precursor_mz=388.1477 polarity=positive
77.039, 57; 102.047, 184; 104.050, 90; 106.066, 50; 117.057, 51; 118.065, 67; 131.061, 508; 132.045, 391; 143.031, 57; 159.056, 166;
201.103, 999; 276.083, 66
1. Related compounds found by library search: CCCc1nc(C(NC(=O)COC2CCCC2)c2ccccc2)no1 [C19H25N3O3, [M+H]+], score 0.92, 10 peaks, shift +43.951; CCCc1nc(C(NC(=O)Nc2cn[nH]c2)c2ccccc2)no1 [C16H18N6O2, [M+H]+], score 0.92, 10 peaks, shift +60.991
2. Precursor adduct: [M+H]+
3. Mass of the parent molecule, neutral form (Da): 387.1394
4. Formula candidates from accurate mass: C13H25ClF2N5O2P (+0.5 ppm), C20H19F2N3O3 (+2.5 ppm), C20H19F6N (-4.5 ppm), C11H25N5O8S (-5.1 ppm), C20H22ClF4N (+7.1 ppm); 110 CHNOPSFCl formulas within 10 ppm
5. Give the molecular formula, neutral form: C20H19F2N3O3
6. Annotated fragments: 201.103 C12H13N2O+; 132.045 C8H6NO+; 131.061 C8H7N2+
7. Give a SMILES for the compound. N(C(=O)COc1ccc(F)cc1F)C(c1ccccc1)c1noc(CCC)n1
8. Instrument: Bruker timsTOF Pro 2
9. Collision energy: stepped 20/40/60 eV
10. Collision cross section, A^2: 191.8
